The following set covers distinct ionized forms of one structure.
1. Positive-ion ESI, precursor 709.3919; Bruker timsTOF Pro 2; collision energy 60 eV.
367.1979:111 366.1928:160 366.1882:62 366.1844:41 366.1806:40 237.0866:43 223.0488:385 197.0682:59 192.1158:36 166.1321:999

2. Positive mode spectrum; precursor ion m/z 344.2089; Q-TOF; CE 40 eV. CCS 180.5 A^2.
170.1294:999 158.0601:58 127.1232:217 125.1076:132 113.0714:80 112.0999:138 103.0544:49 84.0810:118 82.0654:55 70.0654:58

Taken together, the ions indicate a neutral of 343.2013 from 709.3919 as [2M+Na]+, 343.2016 from 344.2089 as [M+H]+.
- State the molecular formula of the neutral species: C18H25N5O2
- Fragment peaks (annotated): from the [M+H]+ precursor, 170.1294 C8H16N3O+, 127.1232 C7H15N2+, 125.1076 C7H13N2+, 112.0999 C6H12N2+, 84.0810 C5H10N+
- 2D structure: CN1CCN(C)C(CNC(=O)NCc2coc(-c3ccccc3)n2)C1
